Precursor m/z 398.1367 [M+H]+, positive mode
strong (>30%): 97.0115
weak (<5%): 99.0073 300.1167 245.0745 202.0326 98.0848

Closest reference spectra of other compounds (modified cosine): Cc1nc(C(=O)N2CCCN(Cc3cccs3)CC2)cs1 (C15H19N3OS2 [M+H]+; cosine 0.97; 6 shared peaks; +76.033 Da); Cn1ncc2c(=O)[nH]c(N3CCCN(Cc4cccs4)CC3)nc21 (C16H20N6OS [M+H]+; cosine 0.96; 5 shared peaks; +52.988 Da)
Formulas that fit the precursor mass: C19H24ClNO6 (+0.5 ppm), C21H23N3OS2 (+2.9 ppm), C12H21ClFN7O5 (+4.4 ppm), C21H17F6N (+7.3 ppm); 140 CHNOPSFCl formulas within 10 ppm
From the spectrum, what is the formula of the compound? C21H23N3OS2
Which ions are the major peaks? 300.1167 C16H18N3OS+; 245.0745 C13H13N2OS+; 97.0115 C5H5S+
Propose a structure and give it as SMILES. O=C(c1csc(Cc2ccccc2)n1)N1CCCN(Cc2cccs2)CC1
Identified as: 1-(2-benzyl-1,3-thiazole-4-carbonyl)-4-[(thiophen-2-yl)methyl]-1,4-diazepane
Instrument: Bruker timsTOF Pro 2
CE: 40 eV
Collision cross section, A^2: 186.2
